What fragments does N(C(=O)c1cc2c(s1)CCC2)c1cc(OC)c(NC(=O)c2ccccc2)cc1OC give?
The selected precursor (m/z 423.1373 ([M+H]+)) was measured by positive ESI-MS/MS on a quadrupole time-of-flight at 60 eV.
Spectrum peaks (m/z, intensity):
Mz: [151.022, 77.039, 123.027, 105.034, 79.054, 153.019]
rel: [1.00, 0.13, 0.12, 0.11, 0.09, 0.05]
assignment: ["C8H7OS+", "C6H5+", "C7H7S+", "C7H5O+", "C6H7+", null]
